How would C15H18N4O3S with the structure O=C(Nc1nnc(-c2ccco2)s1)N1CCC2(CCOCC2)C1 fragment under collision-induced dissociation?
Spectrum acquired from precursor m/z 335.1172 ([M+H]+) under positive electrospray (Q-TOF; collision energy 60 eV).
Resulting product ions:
- 69.009: 0.10
- 77.039: 0.22
- 79.055: 0.35
- 81.071: 0.24
- 85.970: 0.19
- 91.055: 0.34
- 93.022: 0.21
- 93.071: 0.15
- 94.029: 0.30
- 95.086: 0.29
- 98.007: 0.43
- 107.025: 0.14
- 110.097: 0.13
- 138.092: 0.32
- 166.008: 0.77
- 194.003: 1.00
